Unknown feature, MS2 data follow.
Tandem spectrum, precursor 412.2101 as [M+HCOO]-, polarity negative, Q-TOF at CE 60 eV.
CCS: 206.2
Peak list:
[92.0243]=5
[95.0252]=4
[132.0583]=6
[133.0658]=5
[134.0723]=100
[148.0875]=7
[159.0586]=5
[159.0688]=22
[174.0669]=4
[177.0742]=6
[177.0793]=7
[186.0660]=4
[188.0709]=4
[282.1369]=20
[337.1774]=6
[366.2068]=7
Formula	C19H25N7O
Smiles	Nc1nc(C2CC2)ncc1C(=O)N1CCC(c2nnc3n2CCCC3)CC1
